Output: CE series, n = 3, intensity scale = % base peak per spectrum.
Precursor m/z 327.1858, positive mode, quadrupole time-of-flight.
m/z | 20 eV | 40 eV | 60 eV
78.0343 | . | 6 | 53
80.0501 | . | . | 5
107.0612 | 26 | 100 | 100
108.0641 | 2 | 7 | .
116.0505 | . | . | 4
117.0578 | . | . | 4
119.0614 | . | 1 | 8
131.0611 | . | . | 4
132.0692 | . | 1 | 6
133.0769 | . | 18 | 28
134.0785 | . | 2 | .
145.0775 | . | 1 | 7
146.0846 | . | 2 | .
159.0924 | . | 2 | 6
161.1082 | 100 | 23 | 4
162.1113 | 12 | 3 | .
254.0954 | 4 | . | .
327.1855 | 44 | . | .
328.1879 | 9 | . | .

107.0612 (C6H7N2+) becomes the base peak at high energy, while 161.1082 (C10H13N2+) holds that role at low energy.
{"adduct": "[M+H]+", "fragments": "161.1082 C10H13N2+; 133.0769 C8H9N2+; 107.0612 C6H7N2+; 78.0343 C5H4N+", "formula": "C15H26N4O2S", "name": "diethyl({methyl[1-(pyridin-2-yl)piperidin-4-yl]sulfamoyl})amine", "smiles": "CCN(CC)S(=O)(=O)N(C)C1CCN(c2ccccn2)CC1"}
